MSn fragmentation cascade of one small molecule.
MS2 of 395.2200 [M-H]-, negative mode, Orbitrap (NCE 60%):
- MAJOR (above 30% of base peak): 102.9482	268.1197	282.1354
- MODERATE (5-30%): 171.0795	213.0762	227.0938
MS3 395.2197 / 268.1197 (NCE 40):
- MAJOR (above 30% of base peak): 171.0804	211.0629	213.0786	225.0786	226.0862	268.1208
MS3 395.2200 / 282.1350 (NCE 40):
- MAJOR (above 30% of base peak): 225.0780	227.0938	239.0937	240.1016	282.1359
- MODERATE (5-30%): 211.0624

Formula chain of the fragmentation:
C21H27N6O2-, minus C7H13NO gives C14H14N5O-
C21H27N6O2-, minus C6H11NO gives C15H16N5O-
1. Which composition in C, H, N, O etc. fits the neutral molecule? C21H28N6O2
2. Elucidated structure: CNc1ncnc2cc(C(=O)N3CCN(CC(=O)N4CCCCC4)CC3)ccc12
